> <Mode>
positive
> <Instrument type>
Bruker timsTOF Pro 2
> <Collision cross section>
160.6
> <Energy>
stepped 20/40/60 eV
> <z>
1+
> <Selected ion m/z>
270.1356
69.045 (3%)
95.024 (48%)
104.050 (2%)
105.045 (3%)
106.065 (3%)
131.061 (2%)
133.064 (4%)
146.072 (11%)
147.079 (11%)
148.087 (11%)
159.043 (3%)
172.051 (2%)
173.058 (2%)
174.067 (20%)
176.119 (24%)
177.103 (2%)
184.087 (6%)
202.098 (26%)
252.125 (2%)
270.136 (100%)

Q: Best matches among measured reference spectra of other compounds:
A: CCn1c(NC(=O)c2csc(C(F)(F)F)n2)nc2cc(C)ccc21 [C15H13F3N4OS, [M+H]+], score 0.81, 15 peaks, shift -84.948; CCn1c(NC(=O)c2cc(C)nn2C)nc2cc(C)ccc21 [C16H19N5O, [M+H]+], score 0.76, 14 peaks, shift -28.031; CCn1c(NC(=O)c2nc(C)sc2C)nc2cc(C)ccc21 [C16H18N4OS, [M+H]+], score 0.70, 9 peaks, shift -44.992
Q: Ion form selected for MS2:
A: [M+H]+
Q: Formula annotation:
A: C14H15N5O
Q: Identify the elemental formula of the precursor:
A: C14H16N5O+
Q: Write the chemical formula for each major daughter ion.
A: 202.098 C11H12N3O+; 176.119 C10H14N3+; 174.067 C9H8N3O+; 148.087 C8H10N3+; 95.024 C4H3N2O+
Q: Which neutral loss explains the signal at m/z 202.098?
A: C3H4N2
Q: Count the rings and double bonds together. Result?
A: 10
Q: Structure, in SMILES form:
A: CCn1c(NC(=O)c2cc[nH]n2)nc2cc(C)ccc21
